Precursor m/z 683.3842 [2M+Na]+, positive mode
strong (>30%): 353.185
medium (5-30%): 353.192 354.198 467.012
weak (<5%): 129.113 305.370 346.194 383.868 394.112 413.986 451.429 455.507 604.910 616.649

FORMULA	C16H30N2O3S
INSTRUMENT	Bruker timsTOF Pro 2
COLLISION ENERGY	60 eV
CCS	268.3
